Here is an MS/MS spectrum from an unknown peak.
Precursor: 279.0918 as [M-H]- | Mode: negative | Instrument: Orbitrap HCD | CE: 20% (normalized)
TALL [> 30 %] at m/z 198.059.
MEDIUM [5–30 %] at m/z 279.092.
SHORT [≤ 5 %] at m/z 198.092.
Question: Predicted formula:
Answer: C12H16N4O2S
Question: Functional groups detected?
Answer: sulfonamide; benzene ring
Question: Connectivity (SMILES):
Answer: c1c(C)ccc(S(=O)(=O)N(C)Cc2ncn[nH]2)c1C
